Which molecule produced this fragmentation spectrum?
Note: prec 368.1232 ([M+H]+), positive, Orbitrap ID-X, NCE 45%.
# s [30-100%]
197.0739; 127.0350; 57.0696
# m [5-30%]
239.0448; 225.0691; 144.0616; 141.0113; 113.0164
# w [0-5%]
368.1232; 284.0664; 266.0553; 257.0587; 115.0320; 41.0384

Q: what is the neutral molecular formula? C17H19F2N3O2S
What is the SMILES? CC(C)(C)C(=O)Nc1nc(CC(=O)NCc2c(F)cccc2F)cs1
